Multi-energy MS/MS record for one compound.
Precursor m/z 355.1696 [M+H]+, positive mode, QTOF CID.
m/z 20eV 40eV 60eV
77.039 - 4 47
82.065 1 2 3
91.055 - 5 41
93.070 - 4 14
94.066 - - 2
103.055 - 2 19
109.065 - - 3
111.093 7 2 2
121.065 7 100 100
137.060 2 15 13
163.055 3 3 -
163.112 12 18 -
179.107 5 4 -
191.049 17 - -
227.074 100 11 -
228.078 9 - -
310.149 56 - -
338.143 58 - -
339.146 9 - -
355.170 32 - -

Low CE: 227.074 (C11H15O3S+) most intense. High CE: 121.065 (C8H9O+) most intense.
{"formula": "C17H26N2O4S", "smiles": "N1(S(=O)(=O)c2cc(C)c(OCCC)cc2C)CCC(C(N)=O)CC1"}
